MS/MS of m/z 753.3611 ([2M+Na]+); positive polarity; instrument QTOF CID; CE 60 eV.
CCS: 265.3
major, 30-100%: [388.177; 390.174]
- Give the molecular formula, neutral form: C19H28ClN3O2
- SMILES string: c1(NCC(=O)N2CCC(C(=O)N(C)C(C)C)CC2)cc(C)ccc1Cl
